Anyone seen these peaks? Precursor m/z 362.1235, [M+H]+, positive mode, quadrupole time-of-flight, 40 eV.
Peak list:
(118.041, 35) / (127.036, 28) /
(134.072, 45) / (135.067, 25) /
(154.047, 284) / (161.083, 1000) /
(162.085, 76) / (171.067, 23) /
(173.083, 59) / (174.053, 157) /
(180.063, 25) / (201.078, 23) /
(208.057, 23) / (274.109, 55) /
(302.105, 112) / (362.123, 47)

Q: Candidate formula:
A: C17H14F3N5O
Q: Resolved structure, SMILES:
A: c1cccc(C(F)(F)F)c1N1CCC(Nc2ncnc3[nH]ccc23)C1=O
Q: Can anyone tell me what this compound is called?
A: 3-({7H-pyrrolo[2,3-d]pyrimidin-4-yl}amino)-1-[2-(trifluoromethyl)phenyl]pyrrolidin-2-one
